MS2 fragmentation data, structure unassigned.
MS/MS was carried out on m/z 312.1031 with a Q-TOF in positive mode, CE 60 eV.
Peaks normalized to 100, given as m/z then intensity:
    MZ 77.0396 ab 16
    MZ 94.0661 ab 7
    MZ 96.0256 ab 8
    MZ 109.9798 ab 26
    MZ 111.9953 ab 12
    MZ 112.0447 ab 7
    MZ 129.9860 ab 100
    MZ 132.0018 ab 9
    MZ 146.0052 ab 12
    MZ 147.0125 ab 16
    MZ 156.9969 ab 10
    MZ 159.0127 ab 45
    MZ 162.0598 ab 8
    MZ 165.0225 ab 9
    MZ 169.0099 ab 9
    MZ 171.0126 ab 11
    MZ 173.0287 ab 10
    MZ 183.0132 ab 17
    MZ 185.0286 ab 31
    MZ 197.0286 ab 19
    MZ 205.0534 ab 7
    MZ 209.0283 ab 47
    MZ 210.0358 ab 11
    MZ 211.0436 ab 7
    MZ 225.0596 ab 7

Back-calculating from [M+H]+, 312.1031 - 1.0073 yields a neutral mass of 311.0958 Da.
Candidates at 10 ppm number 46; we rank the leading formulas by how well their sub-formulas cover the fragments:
C13H15ClFN5O +2.9 ppm, 78%
C12H15FN5O2P +3.5 ppm, 74%
C9H16F2N5O3P -0.2 ppm, 72%
Highest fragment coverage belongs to C13H15ClFN5O, which deviates by +2.9 ppm and has RDBE 8.
Fragment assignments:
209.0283 C10H7ClFN2+, loss of C3H9N3O
197.0286 C9H7ClFN2+, loss of C4H9N3O
185.0286 C8H7ClFN2+, loss of C5H9N3O
159.0127 C6H5ClFN2+, loss of C7H11N3O
129.9860 C5H2ClFN+, loss of C8H14N4O
Explained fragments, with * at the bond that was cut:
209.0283 *C1(*)CCCN(c2ncc(Cl)cc2F)C1
197.0286 *CCCN(C*)c1ncc(Cl)cc1F
129.9860 *c1ncc(Cl)cc1F
It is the C13H15ClFN5O compound drawn as OC1(Cn2ccnn2)CCCN(c2ncc(Cl)cc2F)C1.
